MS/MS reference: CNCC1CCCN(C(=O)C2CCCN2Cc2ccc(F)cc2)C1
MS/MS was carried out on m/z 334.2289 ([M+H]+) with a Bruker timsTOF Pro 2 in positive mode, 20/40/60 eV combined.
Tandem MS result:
# 30-100%
109.046	178.104	334.230
# 0-5%
83.030
